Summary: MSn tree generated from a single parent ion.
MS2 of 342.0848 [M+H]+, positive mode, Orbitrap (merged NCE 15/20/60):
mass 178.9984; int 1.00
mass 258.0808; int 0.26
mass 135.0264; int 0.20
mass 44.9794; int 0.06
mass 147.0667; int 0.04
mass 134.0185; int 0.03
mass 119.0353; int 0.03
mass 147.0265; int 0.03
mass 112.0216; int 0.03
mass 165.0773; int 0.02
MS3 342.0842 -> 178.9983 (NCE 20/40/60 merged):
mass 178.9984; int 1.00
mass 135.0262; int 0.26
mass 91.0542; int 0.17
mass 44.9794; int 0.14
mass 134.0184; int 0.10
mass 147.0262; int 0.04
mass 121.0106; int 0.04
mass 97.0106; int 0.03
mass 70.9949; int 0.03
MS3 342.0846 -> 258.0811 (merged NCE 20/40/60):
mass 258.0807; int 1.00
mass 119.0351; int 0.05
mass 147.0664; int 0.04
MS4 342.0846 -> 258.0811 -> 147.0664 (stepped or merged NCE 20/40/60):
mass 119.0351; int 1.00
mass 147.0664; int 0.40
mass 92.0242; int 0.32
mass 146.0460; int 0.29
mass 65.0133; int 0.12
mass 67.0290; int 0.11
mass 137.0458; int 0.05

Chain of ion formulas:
C16H16N5S2+ -(C7H9N5)-> C9H7S2+
C16H16N5S2+ -(C4H4S)-> C12H12N5S+ -(C5H5NS)-> C7H7N4+
Suggest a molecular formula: C16H15N5S2. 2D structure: CCn1cnc2c(NC(c3cccs3)c3cccs3)ncnc21. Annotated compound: N-[bis(thiophen-2-yl)methyl]-9-ethyl-9H-purin-6-amine.
